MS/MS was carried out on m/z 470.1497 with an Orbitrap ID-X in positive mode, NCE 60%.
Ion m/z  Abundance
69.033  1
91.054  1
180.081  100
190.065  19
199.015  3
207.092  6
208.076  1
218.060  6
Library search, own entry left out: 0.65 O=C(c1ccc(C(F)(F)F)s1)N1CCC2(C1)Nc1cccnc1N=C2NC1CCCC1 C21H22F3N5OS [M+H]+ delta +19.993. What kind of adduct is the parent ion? [M+H]+. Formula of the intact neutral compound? C22H20F5N3O3. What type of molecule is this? Dibenzazepines. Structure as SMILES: CC(C)(C(=O)NCC(F)(F)C(F)(F)F)C(=O)NC1C(=O)Nc2ccccc2-c2ccccc21.
